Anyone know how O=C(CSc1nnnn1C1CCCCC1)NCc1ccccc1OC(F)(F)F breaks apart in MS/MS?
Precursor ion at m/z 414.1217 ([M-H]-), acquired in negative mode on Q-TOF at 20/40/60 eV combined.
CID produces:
**over 30%** 84.991 [CF3O-]	123.093	183.071 [C7H11N4S-]
**5 to 30%** 328.123	414.121 [C17H19F3N5O2S-]
**up to 5%** 197.085
Collision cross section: 189.0
